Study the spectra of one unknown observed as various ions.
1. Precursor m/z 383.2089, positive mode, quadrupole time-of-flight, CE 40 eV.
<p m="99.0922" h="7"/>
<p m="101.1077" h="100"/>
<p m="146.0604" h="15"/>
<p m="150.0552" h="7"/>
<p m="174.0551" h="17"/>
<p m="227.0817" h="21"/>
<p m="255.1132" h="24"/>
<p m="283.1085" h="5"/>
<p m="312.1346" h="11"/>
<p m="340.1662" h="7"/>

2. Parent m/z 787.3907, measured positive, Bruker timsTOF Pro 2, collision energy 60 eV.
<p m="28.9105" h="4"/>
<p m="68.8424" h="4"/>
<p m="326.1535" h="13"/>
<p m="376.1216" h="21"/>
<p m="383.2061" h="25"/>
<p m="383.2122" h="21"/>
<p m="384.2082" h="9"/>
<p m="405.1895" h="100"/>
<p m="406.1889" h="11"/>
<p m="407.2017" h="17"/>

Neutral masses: 382.2016 from 383.2089 as [M+H]+, 382.2007 from 787.3907 as [2M+Na]+.
FORMULA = C21H26N4O3
FRAGMENTS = from the [M+H]+ precursor, 255.1132 C15H15N2O2+; 227.0817 C13H11N2O2+; 174.0551 C10H8NO2+; 146.0604 C9H8NO+; 101.1077 C5H13N2+
SMILES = C1CC(c2nc(C(=O)Nc3cccc(CC(=O)N4CCN(C)CC4)c3)co2)C1
NAME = 2-cyclobutyl-N-{3-[2-(4-methylpiperazin-1-yl)-2-oxoethyl]phenyl}-1,3-oxazole-4-carboxamide
